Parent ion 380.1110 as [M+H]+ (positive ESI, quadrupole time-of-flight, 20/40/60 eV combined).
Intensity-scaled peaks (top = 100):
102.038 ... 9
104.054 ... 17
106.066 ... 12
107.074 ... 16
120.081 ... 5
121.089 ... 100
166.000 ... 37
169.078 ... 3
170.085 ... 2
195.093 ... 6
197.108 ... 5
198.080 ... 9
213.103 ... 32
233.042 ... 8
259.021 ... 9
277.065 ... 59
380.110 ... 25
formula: C17H21N3O3S2
smiles: [nH]1cc(S(=O)(=O)N2CCSCC2)cc1C(=O)Nc1cc(C)cc(C)c1
